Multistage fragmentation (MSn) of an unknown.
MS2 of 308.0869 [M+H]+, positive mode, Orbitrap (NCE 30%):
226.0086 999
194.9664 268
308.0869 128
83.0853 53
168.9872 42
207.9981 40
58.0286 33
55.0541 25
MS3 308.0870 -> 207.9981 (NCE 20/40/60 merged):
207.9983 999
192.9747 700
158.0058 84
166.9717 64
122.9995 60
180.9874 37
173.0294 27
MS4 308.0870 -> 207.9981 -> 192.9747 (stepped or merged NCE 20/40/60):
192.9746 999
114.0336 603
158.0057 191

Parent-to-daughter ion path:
C16H19ClNOS+ -(C6H12O)-> C10H7ClNS+ -(CH3)-> C9H4ClNS+
Molecular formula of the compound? C16H18ClNOS. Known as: 3-chloro-N-cyclohexyl-N-methyl-1-benzothiophene-2-carboxamide. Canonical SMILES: CN(C(=O)c1sc2ccccc2c1Cl)C1CCCCC1.
